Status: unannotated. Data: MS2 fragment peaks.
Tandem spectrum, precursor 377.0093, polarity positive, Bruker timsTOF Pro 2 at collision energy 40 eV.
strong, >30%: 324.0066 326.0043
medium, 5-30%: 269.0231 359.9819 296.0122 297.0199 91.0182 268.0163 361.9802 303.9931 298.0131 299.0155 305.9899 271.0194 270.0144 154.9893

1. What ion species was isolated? [M+H]+
2. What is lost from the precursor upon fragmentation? H3N (ammonia) to 359.9819
3. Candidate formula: C17H10Cl2N2O4
4. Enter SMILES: c1(C(N)=O)ccc(Cl)c(NC(=O)c2cc(=O)c3cc(Cl)ccc3o2)c1
